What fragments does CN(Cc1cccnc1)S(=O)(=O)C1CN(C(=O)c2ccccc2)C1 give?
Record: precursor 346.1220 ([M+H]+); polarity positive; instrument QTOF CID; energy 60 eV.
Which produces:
mz,intensity,formula
77.0384,100,C6H5+
105.0338,67,C7H5O+
92.0498,20,C6H6N+
107.0605,12,C6H7N2+
121.0761,9,C7H9N2+
79.0414,4,C5H5N+
80.0493,4,C5H6N+
94.0650,3,C6H8N+
CCS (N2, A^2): 175.4
